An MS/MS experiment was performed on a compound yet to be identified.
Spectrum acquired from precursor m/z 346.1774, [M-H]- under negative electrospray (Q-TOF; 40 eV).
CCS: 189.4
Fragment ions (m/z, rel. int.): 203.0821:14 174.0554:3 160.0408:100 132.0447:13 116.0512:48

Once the [M-H]- adduct is accounted for, M = 346.1774 + 1.0073 = 347.1847 Da.
formula_candidates=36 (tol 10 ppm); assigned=C18H25N3O4; error=+0.5 ppm; rdbe=8
Diagnostic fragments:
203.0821 C11H11N2O2-, loss of C7H13NO2
160.0408 C9H6NO2-, loss of C9H18N2O2
132.0447 C8H6NO-, loss of C10H18N2O3
116.0512 C8H6N-, loss of C10H18N2O4
Putative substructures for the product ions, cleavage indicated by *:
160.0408 *C(=O)CNC(=O)c1ccccc1
132.0447 *CNC(=O)c1ccccc1
Identified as CC(C)COC(=O)N1CCN(C(=O)CNC(=O)c2ccccc2)CC1 (molecular formula C18H25N3O4).
